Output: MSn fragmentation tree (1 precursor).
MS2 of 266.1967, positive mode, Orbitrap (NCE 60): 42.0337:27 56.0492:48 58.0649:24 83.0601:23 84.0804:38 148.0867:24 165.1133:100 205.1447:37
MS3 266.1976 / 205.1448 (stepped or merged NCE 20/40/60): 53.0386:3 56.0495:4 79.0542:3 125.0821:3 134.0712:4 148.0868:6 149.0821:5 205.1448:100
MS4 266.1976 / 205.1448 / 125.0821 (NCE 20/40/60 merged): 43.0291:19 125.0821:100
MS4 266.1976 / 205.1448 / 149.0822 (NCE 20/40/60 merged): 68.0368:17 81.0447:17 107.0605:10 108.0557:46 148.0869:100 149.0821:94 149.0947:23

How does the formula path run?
C13H24N5O+, minus C2H7NO gives C11H17N4+, minus C6H8 gives C5H9N4+
C13H24N5O+, minus C2H7NO gives C11H17N4+, minus C4H8 gives C7H9N4+
By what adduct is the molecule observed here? [M+H]+. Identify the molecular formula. C13H23N5O. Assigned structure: Cc1nnc(N2CC(C)N(CCO)C(C)C2)nc1C.
